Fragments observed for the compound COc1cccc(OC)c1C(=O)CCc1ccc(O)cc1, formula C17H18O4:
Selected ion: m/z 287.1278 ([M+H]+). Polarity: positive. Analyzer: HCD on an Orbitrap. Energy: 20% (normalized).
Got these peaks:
107.0490(82.0) C7H7O+
131.0491(6.9) C9H7O+
163.0754(13.7) C10H11O2+
181.0859(100.0) C10H13O3+
193.0860(3.5) C11H13O3+
269.1175(8.0) C17H17O3+
287.1278(5.1) C17H19O4+
